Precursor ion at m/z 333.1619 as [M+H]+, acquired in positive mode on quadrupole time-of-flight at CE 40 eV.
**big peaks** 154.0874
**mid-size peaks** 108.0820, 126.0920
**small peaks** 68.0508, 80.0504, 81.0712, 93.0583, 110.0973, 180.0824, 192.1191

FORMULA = C18H21FN2O3
NAME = 1-cyclopropyl-5-(6-fluoro-1,2,3,4-tetrahydroquinoline-1-carbonyl)pyrrolidine-2-carboxylic acid
SMILES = O=C(O)C1CCC(C(=O)N2CCCc3cc(F)ccc32)N1C1CC1
